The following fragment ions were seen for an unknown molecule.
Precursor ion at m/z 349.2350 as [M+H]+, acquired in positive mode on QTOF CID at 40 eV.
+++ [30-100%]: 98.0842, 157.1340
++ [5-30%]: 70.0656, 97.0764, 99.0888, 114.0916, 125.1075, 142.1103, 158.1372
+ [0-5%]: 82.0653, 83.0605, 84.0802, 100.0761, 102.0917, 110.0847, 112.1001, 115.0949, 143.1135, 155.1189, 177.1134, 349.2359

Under [M+H]+, neutral M equals 349.2350 - 1.0073 = 348.2277 Da.
Of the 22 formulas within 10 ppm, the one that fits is C17H28N6O2 (+1.0 ppm, RDBE 7).
Which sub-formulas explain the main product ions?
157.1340 C8H17N2O+, loss of C9H12N4O
125.1075 C7H13N2+, loss of C10H16N4O2
114.0916 C6H12NO+, loss of C11H17N5O
98.0842 C5H10N2+, loss of C12H19N4O2
97.0764 C5H9N2+, loss of C12H20N4O2
82.0653 C5H8N+, loss of C12H21N5O2
70.0656 C4H8N+, loss of C13H21N5O2
The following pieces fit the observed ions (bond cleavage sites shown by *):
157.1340 *CN1CCN(CCOC)CC1
125.1075 *CCN1CCN(C*)CC1
Pretty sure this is COCCN1CCN(CC(=O)N2CCN(c3cnccn3)CC2)CC1 - formula checks out as C17H28N6O2.
